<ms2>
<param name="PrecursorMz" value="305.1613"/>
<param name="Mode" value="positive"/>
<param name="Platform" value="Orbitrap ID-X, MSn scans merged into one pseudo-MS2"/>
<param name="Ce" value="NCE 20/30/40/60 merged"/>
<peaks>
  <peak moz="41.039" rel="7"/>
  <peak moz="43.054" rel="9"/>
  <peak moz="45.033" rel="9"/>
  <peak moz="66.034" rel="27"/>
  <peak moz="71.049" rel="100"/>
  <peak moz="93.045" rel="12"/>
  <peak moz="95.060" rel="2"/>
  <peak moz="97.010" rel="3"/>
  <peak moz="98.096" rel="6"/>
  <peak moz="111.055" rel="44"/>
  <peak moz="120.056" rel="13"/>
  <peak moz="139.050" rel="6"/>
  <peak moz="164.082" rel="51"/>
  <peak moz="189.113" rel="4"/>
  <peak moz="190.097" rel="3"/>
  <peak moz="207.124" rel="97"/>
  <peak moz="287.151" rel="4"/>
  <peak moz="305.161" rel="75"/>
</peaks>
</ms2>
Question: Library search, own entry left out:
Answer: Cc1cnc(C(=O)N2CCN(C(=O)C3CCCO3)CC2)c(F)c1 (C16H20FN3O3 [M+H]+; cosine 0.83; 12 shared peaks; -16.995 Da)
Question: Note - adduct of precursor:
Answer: [M+H]+
Question: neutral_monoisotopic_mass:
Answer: 304.1535
Question: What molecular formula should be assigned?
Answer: C15H20N4O3
Question: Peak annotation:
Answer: 207.124 C10H15N4O+; 164.082 C8H10N3O+; 120.056 C6H6N3+; 111.055 C5H7N2O+; 93.045 C5H5N2+; 71.049 C4H7O+; 66.034 C4H4N+; 45.033 C2H5O+
Question: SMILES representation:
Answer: c1ncc(C)nc1C(=O)N1CCN(C(=O)C2CCCO2)CC1
